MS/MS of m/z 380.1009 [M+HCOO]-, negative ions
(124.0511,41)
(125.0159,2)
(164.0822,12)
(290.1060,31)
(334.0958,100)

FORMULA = C16H18ClN3O3
PRECURSOR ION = C17H19ClN3O5-
FRAGMENTS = 334.0958 C16H17ClN3O3-; 290.1060 C15H17ClN3O-; 124.0511 C5H6N3O-
GROUPS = carboxylic acid; amide; benzene ring; pyrazole; aryl chloride
SMILES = CC(C)(Cc1ccccc1Cl)NC(=O)Cn1ccc(C(=O)O)n1
INSTRUMENT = Orbitrap ID-X
COLLISION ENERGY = 20% (normalized)
